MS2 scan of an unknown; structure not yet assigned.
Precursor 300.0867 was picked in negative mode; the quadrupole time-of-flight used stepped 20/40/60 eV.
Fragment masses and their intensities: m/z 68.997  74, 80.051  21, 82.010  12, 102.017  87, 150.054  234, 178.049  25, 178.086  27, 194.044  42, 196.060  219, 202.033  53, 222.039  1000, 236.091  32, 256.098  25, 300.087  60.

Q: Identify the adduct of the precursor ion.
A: [M-H]-
Q: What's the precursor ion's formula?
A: C11H14F4NO4-
Q: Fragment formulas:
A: 196.060 C7H9F3NO2-, 150.054 C6H7F3N-, 102.017 C4H2F2N-
Q: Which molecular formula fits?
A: C11H15F4NO4
Q: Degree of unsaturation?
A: 3
Q: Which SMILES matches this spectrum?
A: FC(F)(F)C1CCN(C(=O)OCCCF)C(C(=O)O)C1
